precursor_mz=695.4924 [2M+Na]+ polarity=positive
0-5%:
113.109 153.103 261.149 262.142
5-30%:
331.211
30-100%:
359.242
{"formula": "C18H32N4O2", "fragments": "359.242 C18H32N4NaO2+, 331.211 C16H28N4NaO2+", "smiles": "CCc1nn(C)c(OC)c1CNC(=O)C(C(C)C)N1CCCCC1", "instrument": "Bruker timsTOF Pro 2", "collision_energy": "stepped 20/40/60 eV", "ccs": "268.0"}
